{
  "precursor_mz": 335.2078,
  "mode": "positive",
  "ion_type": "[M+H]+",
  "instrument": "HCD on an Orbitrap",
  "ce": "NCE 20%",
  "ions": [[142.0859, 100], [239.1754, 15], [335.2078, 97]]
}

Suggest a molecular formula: C17H26N4O3
Assign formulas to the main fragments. 239.1754 C13H23N2O2+, 142.0859 C7H12NO2+
Name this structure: 4-(2-{3-[(pyrimidin-2-yloxy)methyl]piperidin-1-yl}ethyl)-1,4-oxazepan-5-one
Structure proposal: O=C1CCOCCN1CCN1CCCC(COc2ncccn2)C1
